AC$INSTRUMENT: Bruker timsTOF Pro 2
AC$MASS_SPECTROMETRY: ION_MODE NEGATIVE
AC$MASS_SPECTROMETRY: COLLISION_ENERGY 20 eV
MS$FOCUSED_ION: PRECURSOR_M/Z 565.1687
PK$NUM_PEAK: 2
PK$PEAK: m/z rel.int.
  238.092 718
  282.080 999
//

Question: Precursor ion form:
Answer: [2M-H]-
Question: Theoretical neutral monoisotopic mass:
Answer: 283.0878
Question: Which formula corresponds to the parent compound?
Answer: C13H17NO4S
Question: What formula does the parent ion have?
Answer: C26H33N2O8S2-
Question: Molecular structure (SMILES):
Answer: CCC1CC(NC(=O)c2ccc(C(=O)O)s2)CCO1
